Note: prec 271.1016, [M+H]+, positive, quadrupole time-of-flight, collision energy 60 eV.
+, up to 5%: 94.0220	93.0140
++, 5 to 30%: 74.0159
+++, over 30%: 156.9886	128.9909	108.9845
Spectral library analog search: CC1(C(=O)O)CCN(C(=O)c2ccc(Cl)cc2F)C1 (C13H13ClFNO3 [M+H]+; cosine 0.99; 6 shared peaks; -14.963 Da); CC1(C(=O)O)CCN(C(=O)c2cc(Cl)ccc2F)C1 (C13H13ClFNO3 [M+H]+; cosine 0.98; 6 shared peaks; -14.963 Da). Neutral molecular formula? C13H16ClFN2O. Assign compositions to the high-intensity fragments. 128.9909 C6H3ClF+; 108.9845 C6H2Cl+; 94.0220 C6H3F+; 93.0140 C6H2F+. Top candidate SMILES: NCC1CCN(C(=O)c2ccc(Cl)cc2F)CC1.
